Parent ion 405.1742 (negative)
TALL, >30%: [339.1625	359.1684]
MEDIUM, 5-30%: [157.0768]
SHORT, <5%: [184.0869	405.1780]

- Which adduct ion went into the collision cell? [M+HCOO]-
- neutral_monoisotopic_mass: 360.1762
- MolecularFormula: C19H22F2N4O
- Substructures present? urea; benzene ring; pyrazole
- Report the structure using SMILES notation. O=C(NC1CCC(C(F)F)CC1)N1Cc2cnn(-c3ccccc3)c2C1
- Name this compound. N-[4-(difluoromethyl)cyclohexyl]-1-phenyl-1H,4H,5H,6H-pyrrolo[3,4-c]pyrazole-5-carboxamide
- Instrument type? Bruker timsTOF Pro 2
- Energy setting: 20 eV
- CCS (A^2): 198.3
